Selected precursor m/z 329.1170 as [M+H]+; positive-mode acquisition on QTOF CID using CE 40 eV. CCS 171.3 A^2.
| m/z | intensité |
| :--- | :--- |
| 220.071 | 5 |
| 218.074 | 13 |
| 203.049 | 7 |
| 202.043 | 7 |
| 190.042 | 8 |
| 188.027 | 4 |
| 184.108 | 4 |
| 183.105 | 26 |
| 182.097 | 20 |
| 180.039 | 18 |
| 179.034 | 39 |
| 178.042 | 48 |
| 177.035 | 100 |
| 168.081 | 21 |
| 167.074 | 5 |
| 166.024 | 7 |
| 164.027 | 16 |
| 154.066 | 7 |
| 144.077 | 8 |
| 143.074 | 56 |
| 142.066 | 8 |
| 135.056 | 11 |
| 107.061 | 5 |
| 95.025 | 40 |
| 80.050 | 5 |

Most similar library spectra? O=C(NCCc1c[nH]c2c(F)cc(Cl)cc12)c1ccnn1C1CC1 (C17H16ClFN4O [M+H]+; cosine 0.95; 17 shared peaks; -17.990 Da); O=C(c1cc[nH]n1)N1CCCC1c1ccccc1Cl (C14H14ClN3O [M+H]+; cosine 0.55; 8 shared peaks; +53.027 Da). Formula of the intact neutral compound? C17H17ClN4O. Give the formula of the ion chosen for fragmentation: C17H18ClN4O+. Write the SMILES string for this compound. O=C(NCCc1c[nH]c2ccc(Cl)cc12)c1ccnn1C1CC1.
